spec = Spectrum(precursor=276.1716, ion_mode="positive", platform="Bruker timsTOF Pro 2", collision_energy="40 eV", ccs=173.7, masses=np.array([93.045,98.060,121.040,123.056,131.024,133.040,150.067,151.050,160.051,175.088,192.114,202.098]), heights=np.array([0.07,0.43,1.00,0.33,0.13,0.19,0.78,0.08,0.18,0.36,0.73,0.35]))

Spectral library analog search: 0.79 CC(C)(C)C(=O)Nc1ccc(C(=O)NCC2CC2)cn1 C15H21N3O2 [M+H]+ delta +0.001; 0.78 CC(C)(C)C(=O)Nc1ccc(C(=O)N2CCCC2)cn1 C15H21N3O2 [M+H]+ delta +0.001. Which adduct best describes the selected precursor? [M+H]+. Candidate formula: C15H21N3O2. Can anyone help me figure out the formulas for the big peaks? 202.098 C11H12N3O+; 192.114 C10H14N3O+; 175.088 C10H11N2O+; 150.067 C7H8N3O+; 133.040 C7H5N2O+; 123.056 C6H7N2O+; 121.040 C6H5N2O+; 98.060 C5H8NO+. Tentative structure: c1cc(NC(=O)C(C)(C)C)ncc1C(=O)N1CC(C)C1.
